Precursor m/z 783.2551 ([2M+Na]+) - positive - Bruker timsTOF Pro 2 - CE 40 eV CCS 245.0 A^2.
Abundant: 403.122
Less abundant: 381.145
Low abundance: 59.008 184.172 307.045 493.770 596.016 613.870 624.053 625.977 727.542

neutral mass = 380.1318
formula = C17H21FN4O3S
